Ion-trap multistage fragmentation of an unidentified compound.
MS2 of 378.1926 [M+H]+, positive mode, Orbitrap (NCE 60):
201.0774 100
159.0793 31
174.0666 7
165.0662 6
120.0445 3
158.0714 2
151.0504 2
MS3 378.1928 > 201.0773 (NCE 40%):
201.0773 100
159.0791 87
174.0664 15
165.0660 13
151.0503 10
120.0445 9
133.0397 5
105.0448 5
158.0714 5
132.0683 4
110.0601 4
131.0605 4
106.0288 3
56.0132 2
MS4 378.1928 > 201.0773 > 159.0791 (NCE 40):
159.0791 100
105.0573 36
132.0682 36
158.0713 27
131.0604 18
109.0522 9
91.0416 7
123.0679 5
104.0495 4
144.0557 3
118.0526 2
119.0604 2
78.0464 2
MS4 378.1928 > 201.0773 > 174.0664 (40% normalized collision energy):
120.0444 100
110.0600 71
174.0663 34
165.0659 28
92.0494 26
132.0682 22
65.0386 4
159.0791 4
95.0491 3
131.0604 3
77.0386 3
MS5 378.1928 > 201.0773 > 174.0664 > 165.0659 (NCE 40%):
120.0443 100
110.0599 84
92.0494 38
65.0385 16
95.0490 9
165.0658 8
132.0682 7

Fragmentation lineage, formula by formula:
C21H24N5O2+ -(C11H15NO)-> C10H9N4O+ -(CNO)-> C9H9N3+
C21H24N5O2+ -(C11H15NO)-> C10H9N4O+ -(CHN)-> C9H8N3O+
formula	C21H23N5O2
smiles	c1cccc(C2CN(C(=O)NCc3ccc(-n4ccnc4)nc3)CC(C)O2)c1
